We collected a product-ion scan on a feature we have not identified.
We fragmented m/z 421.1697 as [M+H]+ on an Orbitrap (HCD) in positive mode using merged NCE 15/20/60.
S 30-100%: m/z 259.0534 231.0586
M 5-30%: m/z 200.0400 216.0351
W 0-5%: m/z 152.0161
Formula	C23H24N4O2S
Rdbe	14
Groups	amide, methoxy, aniline nitrogen, thioether, benzene ring, piperazine
Smiles	COc1ccccc1-c1ccc(SCC(=O)N2CCN(c3ccccc3)CC2)nn1
